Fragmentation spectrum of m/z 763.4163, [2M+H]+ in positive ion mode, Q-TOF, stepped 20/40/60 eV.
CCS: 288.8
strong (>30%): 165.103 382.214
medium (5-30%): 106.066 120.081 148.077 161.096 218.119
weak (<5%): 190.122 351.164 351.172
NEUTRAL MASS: 381.2052
FORMULA: C22H27N3O3
SMILES: CNC(=O)C(NC(=O)CNC(=O)c1ccc(C(C)(C)C)cc1)c1ccccc1
